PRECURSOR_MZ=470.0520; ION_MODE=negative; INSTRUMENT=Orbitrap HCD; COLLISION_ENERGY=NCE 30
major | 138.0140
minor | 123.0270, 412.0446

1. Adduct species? [M-H]-
2. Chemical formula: C21H17F4NO3S2
3. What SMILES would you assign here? Cc1cc(SCc2sc(-c3ccc(C(F)(F)F)c(F)c3)nc2C)ccc1OCC(=O)O
